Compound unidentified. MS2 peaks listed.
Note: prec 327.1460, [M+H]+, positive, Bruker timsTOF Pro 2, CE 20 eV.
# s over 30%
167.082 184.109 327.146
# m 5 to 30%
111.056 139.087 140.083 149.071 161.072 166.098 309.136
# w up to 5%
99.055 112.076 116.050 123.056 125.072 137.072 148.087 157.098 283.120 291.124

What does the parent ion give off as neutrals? H2O (water) to 309.136
Suggest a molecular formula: C17H18N4O3
Proposed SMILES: Cn1cc(OC2COCC2NC(=O)Cc2ccc(C#N)cc2)cn1
